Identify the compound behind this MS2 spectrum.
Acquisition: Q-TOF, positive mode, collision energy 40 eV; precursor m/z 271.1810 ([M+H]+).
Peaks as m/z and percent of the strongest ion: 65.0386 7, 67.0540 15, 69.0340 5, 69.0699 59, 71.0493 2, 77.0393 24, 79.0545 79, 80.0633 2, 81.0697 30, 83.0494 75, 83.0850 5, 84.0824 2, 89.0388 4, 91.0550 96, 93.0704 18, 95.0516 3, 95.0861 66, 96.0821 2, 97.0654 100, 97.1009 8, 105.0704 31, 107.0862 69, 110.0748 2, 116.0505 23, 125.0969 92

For [M+H]+ the neutral molecule weighs 271.1810 - 1.0073 = 270.1737.
Against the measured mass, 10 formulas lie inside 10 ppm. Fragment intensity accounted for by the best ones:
C17H22N2O +1.9 ppm, 98%
C14H23FN2O2 -2.3 ppm, 96%
C15H27O2P -4.2 ppm, 95%
C16H27ClO -4.9 ppm, 76%
C17H22N2O explains the most fragment signal, so it is taken as the formula (+1.9 ppm, 8 rings plus double bonds).
Top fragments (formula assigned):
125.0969 C8H13O+, loss of C9H10N2
97.0654 C6H9O+, loss of C11H14N2
91.0550 C7H7+, loss of C10H16N2O; benzyl/tropylium
83.0494 C5H7O+, loss of C12H16N2
79.0545 C6H7+, loss of C11H16N2O
Output: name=4-[({7,7-dimethyl-2-oxabicyclo[3.2.0]heptan-6-yl}(methyl)amino)methyl]benzonitrile; formula=C17H22N2O; smiles=CN(Cc1ccc(C#N)cc1)C1C2CCOC2C1(C)C
